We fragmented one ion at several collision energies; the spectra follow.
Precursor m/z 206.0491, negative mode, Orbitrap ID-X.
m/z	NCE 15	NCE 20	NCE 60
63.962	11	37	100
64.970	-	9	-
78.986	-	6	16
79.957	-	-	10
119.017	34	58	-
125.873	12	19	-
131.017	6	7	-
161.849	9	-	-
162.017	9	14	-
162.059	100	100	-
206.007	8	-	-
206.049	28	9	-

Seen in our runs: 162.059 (C6H12NO2S-) tops the low-energy scan, 63.962 (O2S-) tops the high-energy scan.
{"adduct": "[M-H]-", "formula": "C7H13NO4S", "smiles": "CN1CCS(=O)(=O)CC1CC(=O)O"}
